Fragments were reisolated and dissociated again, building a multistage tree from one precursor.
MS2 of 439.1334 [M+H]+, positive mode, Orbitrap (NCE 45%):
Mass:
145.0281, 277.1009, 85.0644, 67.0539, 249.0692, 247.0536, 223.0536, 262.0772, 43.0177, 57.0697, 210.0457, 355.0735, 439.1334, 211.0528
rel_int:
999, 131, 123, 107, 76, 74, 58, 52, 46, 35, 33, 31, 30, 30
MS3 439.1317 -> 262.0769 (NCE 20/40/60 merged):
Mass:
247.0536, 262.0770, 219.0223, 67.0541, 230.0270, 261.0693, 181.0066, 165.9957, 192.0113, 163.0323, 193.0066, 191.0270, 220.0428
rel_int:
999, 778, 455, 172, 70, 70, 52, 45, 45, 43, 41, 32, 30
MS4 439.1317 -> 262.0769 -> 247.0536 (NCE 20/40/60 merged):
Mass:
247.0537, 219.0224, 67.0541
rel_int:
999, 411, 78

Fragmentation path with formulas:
C23H23N2O5S+ -(C10H9O3)-> C13H14N2O2S+ -(CH3)-> C12H11N2O2S+
Anyone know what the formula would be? C23H22N2O5S
Deduced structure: COc1ccc(OC)c2sc(N(CC3CCCO3)C(=O)c3cc4ccccc4o3)nc12
